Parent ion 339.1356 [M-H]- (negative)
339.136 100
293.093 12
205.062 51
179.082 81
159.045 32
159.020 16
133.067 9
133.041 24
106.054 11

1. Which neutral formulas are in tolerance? C19H20N2O4 (+1.7 ppm), C14H20F4N2O3 (+5.5 ppm), C12H17FN8O3 (+6.2 ppm), C16H24N2O4S (-8.2 ppm); 60 CHNOPSFCl formulas within 10 ppm
2. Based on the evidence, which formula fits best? C19H20N2O4
3. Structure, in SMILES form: CCOC(=O)Nc1ccc(NC(=O)C2CCOc3ccccc32)cc1
4. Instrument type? Bruker timsTOF Pro 2
5. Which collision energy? 20 eV
6. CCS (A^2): 191.2
